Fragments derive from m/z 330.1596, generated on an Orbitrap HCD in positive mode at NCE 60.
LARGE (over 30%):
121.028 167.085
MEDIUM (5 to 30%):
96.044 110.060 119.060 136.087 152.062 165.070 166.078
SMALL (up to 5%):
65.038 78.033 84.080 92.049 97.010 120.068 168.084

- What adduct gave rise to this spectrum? [M+H]+
- Chemical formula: C21H19N3O
- Major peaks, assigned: 167.085 C13H11+; 166.078 C13H10+; 165.070 C13H9+; 136.087 C7H10N3+; 119.060 C7H7N2+
- Inferred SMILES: CC(=NNC(=O)C(c1ccccc1)c1ccccc1)c1ccccn1
- Compound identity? 2,2-diphenyl-N'-[1-(2-pyridinyl)ethylidene]acetohydrazide
